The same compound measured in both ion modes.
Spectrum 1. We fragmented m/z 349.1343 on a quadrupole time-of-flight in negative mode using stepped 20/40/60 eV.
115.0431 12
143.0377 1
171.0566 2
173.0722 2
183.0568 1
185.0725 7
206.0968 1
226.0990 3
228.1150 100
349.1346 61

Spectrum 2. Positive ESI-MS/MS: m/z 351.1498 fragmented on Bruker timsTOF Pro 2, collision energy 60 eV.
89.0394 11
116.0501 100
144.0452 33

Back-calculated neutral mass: 350.1416 from 349.1343 as [M-H]-, 350.1425 from 351.1498 as [M+H]+.
Molecular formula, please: C16H22N4O3S. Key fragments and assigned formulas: from the [M-H]- precursor, 228.1150 C13H14N3O-, 185.0725 C11H9N2O-, 115.0431 C8H5N-. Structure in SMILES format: N1(S(=O)(=O)NC(C)C)CCN(C(=O)c2ccc3[nH]ccc3c2)CC1.
